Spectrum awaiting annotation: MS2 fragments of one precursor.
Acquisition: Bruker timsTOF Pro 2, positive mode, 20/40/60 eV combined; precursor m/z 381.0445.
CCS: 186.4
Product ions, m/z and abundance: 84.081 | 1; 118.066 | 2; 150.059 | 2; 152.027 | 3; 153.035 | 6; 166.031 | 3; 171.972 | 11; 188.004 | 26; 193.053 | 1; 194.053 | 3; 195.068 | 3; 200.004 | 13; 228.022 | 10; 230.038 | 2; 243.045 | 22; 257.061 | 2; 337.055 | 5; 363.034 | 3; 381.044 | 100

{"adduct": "[M+H]+", "fragments": "337.055 C13H19Cl2N2O2S+, 200.004 C9H8Cl2N+, 188.004 C8H8Cl2N+, 171.972 C7H4Cl2N+, 166.031 C8H8NOS+, 152.027 C8H7ClN+", "neutral_losses": "CO2 (carbon dioxide) to 337.055", "formula": "C14H18Cl2N2O4S", "smiles": "O=C(O)CS(=O)(=O)CCN1CCN(c2ccc(Cl)cc2Cl)CC1"}
